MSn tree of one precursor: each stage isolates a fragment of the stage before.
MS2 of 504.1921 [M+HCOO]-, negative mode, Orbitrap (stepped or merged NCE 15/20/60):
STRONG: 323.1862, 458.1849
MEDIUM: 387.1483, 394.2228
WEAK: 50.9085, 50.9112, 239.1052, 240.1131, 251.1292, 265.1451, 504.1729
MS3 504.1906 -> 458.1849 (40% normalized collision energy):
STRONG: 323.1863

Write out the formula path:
C23H30N5O6S- -(CH2O2)-> C22H28N5O4S-
Formula	C22H29N5O4S
Smiles	CCNC(=O)Nc1ccc(-c2nc(N3CCOCC3C)c3c(n2)C(C)(C)S(=O)(=O)C3)cc1
